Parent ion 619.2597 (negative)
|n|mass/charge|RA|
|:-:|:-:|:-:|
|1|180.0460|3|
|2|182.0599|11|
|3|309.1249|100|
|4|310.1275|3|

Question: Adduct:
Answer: [2M-H]-
Question: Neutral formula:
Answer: C15H19FN2O4
Question: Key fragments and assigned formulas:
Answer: 182.0599 C12H8NO-
Question: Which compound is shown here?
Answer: 2-({[4-(4-fluorobenzoyl)morpholin-2-yl]methyl}(methyl)amino)acetic acid
Question: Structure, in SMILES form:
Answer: CN(CC(=O)O)CC1CN(C(=O)c2ccc(F)cc2)CCO1
Question: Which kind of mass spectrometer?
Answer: Bruker timsTOF Pro 2
Question: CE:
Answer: stepped 20/40/60 eV
Question: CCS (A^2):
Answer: 234.9
